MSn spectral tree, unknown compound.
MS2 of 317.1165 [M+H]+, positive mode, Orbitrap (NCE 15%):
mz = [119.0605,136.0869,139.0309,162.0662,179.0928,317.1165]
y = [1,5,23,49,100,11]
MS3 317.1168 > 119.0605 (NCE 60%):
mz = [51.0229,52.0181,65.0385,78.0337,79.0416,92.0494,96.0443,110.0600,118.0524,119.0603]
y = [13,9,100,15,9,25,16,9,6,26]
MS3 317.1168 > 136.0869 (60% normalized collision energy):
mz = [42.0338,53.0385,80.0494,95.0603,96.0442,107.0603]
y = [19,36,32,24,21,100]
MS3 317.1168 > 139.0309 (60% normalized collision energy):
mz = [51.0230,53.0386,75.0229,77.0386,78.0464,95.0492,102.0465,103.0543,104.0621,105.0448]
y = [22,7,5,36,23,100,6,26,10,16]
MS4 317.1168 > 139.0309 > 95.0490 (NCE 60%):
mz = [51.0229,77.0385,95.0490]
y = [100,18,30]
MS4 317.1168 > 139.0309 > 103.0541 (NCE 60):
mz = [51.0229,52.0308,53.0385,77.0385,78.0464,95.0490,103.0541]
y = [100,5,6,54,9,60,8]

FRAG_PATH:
C16H18ClN4O+ -(C9H11ClN2O)-> C7H7N2+
C16H18ClN4O+ -(C9H8ClNO)-> C7H10N3+
C16H18ClN4O+ -(C8H10N4O)-> C8H8Cl+ -(ClH)-> C8H7+
Which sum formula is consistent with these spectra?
C16H17ClN4O
Structure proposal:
c1cnc2c(n1)CCN(C(=O)NC(C)c1cccc(Cl)c1)C2
